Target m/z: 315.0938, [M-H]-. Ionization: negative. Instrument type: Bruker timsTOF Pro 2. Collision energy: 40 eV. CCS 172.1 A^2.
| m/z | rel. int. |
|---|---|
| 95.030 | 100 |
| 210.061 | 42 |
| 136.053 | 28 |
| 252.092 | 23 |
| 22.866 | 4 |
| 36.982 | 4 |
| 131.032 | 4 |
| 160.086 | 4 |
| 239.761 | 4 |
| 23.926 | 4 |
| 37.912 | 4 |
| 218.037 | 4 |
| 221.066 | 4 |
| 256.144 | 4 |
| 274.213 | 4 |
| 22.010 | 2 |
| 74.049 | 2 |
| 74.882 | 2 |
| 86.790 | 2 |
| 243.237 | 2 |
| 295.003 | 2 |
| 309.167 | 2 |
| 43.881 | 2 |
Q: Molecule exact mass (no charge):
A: 316.1023
Q: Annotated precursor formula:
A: C17H13F2N2O2-
Q: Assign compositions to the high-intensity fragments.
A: 95.030 C6H4F-
Q: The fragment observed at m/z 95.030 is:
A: C6H4F-
Q: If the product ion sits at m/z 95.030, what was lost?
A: C11H9FN2O2
Q: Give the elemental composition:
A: C17H14F2N2O2
Q: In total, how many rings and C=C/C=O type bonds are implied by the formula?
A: 11
Q: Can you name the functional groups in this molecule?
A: imide, urea, benzene ring, aryl fluoride
Q: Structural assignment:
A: O=C1CC(c2ccc(F)cc2)NC(=O)N1Cc1ccccc1F
